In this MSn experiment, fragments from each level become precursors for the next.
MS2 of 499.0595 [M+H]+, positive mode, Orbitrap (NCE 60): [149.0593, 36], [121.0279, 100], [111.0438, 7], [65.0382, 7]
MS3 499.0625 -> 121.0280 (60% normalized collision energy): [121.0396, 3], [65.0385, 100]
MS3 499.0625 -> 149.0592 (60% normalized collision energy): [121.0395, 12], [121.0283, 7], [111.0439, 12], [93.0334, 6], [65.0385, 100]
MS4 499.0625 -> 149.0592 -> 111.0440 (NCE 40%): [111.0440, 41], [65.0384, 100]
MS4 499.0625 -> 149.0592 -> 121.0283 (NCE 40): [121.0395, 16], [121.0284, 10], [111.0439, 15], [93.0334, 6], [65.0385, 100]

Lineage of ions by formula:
C21H24IO6+ -(C14H19IO4)-> C7H5O2+
C21H24IO6+ -(C12H15IO4)-> C9H9O2+ -(C3H2)-> C6H7O2+
C21H24IO6+ -(C12H15IO4)-> C9H9O2+ -(C2H4)-> C7H5O2+
1. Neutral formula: C21H23IO6
2. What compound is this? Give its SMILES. CCOc1ccc(C(=O)Oc2c(I)c(OCC)cc(OCC)c2C(C)=O)cc1
